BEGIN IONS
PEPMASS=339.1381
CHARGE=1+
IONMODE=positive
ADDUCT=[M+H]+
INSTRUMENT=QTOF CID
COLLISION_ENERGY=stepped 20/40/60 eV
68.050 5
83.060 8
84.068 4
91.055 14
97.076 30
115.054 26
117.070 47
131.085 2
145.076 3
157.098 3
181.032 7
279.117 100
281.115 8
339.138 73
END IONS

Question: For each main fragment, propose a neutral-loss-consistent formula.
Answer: 279.117 C14H19N2O2S+, 117.070 C9H9+, 115.054 C9H7+, 97.076 C5H9N2+, 91.055 C7H7+
Question: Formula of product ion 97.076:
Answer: C5H9N2+
Question: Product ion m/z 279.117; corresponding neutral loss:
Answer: C2H4O2
Question: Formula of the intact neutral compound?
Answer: C16H22N2O4S
Question: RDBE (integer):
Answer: 7
Question: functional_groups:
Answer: amide, methoxy, sulfonamide, benzene ring, piperazine
Question: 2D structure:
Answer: COCC(=O)N1CCN(S(=O)(=O)c2ccc3c(c2)CCC3)CC1
